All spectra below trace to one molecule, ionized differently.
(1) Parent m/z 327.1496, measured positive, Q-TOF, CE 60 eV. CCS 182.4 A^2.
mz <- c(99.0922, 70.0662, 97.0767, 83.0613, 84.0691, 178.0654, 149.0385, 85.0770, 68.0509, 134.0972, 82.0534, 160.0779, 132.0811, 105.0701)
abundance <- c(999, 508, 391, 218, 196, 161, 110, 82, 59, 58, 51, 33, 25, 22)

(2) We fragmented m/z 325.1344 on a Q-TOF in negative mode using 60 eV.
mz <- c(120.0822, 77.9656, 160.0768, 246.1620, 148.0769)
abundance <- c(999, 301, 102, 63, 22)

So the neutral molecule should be 326.1423 from 327.1496 as [M+H]+; 326.1417 from 325.1344 as [M-H]-.
1. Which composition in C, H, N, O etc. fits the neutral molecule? C14H22N4O3S
2. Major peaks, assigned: from the [M+H]+ precursor, 99.0922 C5H11N2+, 97.0767 C5H9N2+, 84.0691 C4H8N2+, 83.0613 C4H7N2+, 70.0662 C4H8N+
3. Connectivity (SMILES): Cc1cc(C)cc(NC(=O)CN2CCN(S(N)(=O)=O)CC2)c1
4. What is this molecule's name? N-(3,5-dimethylphenyl)-2-(4-sulfamoylpiperazin-1-yl)acetamide
